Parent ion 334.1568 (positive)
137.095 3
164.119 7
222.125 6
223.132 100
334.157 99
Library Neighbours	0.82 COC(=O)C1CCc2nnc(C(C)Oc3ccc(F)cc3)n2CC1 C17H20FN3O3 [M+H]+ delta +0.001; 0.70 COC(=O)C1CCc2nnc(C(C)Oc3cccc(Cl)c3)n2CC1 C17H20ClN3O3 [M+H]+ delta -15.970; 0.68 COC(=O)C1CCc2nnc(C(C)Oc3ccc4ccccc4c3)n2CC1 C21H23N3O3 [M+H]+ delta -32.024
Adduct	[M+H]+
Formula	C17H20FN3O3
Smiles	COC(=O)C1CCc2nnc(C(C)Oc3ccccc3F)n2CC1
Name	methyl 3-[1-(2-fluorophenoxy)ethyl]-5H,6H,7H,8H,9H-[1,2,4]triazolo[4,3-a]azepine-7-carboxylate
Instrument	Bruker timsTOF Pro 2
Collision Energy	20 eV
Ccs	176.7
